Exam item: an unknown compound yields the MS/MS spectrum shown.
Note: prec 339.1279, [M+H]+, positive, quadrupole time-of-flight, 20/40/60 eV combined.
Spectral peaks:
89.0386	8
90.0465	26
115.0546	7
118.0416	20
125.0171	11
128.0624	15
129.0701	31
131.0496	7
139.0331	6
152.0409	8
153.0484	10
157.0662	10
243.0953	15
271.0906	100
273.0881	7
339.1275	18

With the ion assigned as [M+H]+, the free molecule has mass 339.1279 - 1.0073 = 338.1206.
Of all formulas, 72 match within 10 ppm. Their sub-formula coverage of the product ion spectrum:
C18H18N4OS +1.5 ppm, 100%
C15H19FN4O2S -1.9 ppm, 100%
C16H23N2O2PS -3.4 ppm, 100%
Rather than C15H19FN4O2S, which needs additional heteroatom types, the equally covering C18H18N4OS is selected (+1.5 ppm, RDBE 12).
Sub-formulas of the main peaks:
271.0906 C15H15N2OS+, loss of C3H4N2
243.0953 C14H15N2S+, loss of C4H4N2O
157.0662 C11H9O+, loss of C7H10N4S
153.0484 C7H9N2S+, loss of C11H10N2O
152.0409 C7H8N2S+, loss of C11H11N2O
125.0171 C5H5N2S+, loss of C13H14N2O
90.0465 C7H6+, loss of C11H13N4OS
Interpreted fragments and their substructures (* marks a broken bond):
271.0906 *Cc1ccc(C(=O)N(c2nc(C)cs2)C2CC2)cc1
153.0484 *N(c1nc(C)cs1)C1CC1
152.0409 *N(c1nc(C)cs1)C1CC1
90.0465 *Cc1ccc(*)cc1
Pretty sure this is N-cyclopropyl-4-[(1H-imidazol-1-yl)methyl]-N-(4-methyl-1,3-thiazol-2-yl)benzamide, C18H18N4OS, SMILES c1cc(C(=O)N(c2nc(C)cs2)C2CC2)ccc1Cn1ccnc1.
